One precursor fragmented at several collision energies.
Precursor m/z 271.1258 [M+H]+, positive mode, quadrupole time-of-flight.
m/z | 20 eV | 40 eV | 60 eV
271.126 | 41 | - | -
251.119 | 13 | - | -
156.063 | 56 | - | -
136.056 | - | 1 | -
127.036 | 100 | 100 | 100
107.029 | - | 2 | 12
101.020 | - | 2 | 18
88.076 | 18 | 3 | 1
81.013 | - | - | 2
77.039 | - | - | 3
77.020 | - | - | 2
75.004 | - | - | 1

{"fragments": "251.119 C13H16FN2O2+, 156.063 C8H8F2N+, 127.036 C7H5F2+, 107.029 C7H4F+, 88.076 C4H10NO+", "formula": "C13H16F2N2O2", "smiles": "O=C(CNCc1ccc(F)cc1F)N1CCOCC1"}
